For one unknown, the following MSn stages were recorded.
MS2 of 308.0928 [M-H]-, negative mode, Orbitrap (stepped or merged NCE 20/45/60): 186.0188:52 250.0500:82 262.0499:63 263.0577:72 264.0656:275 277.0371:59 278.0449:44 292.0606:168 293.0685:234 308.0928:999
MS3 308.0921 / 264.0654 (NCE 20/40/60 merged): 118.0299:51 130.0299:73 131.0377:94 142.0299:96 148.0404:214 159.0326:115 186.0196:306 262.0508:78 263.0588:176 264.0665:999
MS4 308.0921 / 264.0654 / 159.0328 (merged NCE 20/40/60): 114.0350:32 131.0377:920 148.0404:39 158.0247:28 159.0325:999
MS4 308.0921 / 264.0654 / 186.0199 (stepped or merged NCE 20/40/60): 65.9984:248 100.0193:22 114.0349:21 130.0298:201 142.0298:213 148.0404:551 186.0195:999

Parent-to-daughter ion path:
C18H14NO4-, minus C2H4O gives C16H10NO3-, minus C7H5O gives C9H5NO2-
C18H14NO4-, minus C2H4O gives C16H10NO3-, minus C6H6 gives C10H4NO3-
- Formula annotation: C18H15NO4
- What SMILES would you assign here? COc1cc(OC)c2c(=O)c(C(=O)c3ccccc3)c[nH]c2c1
- What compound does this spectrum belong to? 3-benzoyl-5,7-dimethoxyquinolin-4-ol
